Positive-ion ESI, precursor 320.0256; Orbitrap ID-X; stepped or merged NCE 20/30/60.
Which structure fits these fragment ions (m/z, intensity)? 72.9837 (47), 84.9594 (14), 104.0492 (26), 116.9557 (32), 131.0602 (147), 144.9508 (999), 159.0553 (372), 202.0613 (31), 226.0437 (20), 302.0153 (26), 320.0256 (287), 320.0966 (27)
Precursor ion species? [M+H]+. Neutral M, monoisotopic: 319.0182. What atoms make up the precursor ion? C14H11ClN3O2S+. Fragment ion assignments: 159.0553 C9H7N2O+, 144.9508 C5H2ClOS+, 131.0602 C8H7N2+. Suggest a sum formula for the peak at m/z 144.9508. C5H2ClOS+. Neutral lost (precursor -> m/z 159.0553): C5H4ClNOS. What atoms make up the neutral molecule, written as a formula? C14H10ClN3O2S. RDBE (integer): 11. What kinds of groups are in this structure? amide; furan; thiophene; aryl chloride. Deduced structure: O=C(NCc1nccnc1-c1ccoc1)c1ccc(Cl)s1.
